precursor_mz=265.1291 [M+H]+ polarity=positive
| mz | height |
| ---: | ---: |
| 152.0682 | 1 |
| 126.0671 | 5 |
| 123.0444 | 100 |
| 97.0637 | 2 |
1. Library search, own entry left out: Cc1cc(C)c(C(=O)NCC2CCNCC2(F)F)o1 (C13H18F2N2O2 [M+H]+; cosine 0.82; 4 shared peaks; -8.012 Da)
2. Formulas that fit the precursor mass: C12H16N4O3 (-1.6 ppm), C11H20O7 (+3.5 ppm), C12H21FO3S (+8.6 ppm); 13 CHNOPSFCl formulas within 10 ppm
3. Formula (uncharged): C12H16N4O3
4. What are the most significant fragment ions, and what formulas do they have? 126.0671 C5H8N3O+, 123.0444 C7H7O2+
5. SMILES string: Cc1coc(C)c1C(=O)NCc1nc(N(C)C)no1
6. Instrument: Bruker timsTOF Pro 2
7. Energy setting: 20 eV
8. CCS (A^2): 158.9
